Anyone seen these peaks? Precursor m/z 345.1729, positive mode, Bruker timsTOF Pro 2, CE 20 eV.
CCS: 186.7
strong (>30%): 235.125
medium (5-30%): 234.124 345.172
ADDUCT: [M+H]+
NEUTRAL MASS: 344.1649
CANDIDATE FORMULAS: C18H21FN4O2 (+2.2 ppm), C17H26ClFN2O2 (-3.1 ppm), C14H27ClF2N2O3 (-6.4 ppm), C16H31Cl2FO2 (-8.4 ppm); 54 CHNOPSFCl formulas within 10 ppm
FORMULA: C18H21FN4O2
GROUPS: amide; tertiary amine; benzene ring; piperidine; aryl fluoride
SMILES: O=C(Nc1cccc(F)c1)C1CCN(Cc2noc(C3CC3)n2)CC1
